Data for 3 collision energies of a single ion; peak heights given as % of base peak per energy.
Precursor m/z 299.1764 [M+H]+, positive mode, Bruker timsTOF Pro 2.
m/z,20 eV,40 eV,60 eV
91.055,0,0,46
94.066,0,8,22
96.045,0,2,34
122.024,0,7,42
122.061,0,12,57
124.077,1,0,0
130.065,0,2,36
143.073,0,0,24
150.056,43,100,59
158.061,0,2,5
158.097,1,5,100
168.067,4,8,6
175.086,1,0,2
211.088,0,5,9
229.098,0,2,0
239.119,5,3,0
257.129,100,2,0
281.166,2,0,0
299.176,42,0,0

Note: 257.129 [C15H17N2O2+] is the top peak at low CE, replaced by 158.097 [C11H12N+] once the energy is high.
1. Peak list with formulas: 257.129 C15H17N2O2+; 158.097 C11H12N+; 150.056 C8H8NO2+; 143.073 C10H9N+; 130.065 C9H8N+; 122.061 C7H8NO+; 122.024 C6H4NO2+; 96.045 C5H6NO+
2. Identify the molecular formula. C18H22N2O2
3. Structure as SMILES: Cc1cccc(C(C)C)c1NC(=O)c1coc(C2CCC2)n1
4. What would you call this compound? 2-cyclobutyl-N-[2-methyl-6-(propan-2-yl)phenyl]-1,3-oxazole-4-carboxamide
